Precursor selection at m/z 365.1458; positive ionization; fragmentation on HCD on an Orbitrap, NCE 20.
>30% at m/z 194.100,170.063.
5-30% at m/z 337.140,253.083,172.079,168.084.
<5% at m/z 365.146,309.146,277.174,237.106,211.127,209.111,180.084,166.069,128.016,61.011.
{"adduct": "[M+H]+", "neutral_mass": "364.1392", "candidate_formulas": "C15H28Cl2F2O3 (+0.5 ppm), C11H27Cl2FN6S (+1.7 ppm), C17H24N4OS2 (-1.7 ppm), C19H25ClN2OS (+2.5 ppm), C13H27ClF2N2O3S (-3.8 ppm); 50 CHNOPSFCl formulas within 5 ppm", "formula": "C17H24N4OS2", "rdbe": "8", "smiles": "c1(C2CCN(CCNC(=O)c3snnc3CCC)CC2)cccs1"}
